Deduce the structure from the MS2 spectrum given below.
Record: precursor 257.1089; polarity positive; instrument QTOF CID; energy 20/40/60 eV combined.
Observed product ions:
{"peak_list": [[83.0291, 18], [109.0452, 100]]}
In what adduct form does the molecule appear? [M+H]+
Molecular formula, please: C15H13FN2O
Elucidated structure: c1c(C)c(C#N)c(=O)n(Cc2cccc(F)c2)c1C
